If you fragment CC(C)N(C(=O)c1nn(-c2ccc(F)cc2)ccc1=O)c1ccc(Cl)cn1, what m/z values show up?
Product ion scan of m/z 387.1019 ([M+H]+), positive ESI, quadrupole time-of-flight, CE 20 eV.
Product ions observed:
Abundant, over 30%: 217.041, 345.055, 387.102. Less abundant, 5 to 30%: 189.046, 235.052. Low abundance, up to 5%: 216.057, 327.045.
CCS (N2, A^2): 180.6
